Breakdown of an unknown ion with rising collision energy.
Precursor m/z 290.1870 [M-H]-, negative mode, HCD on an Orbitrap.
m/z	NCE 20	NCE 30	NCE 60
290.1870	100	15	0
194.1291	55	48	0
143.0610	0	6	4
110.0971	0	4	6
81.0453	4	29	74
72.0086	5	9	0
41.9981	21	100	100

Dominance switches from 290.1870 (C16H24N3O2-) to 41.9981 (CNO-) across the collision energy range.
1. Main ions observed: 194.1291 C10H16N3O-; 81.0453 C4H5N2-; 41.9981 CNO-
2. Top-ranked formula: C16H25N3O2
3. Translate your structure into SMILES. CCC(CC)n1nc(C)cc1C(=O)NC1C=CC(CO)C1
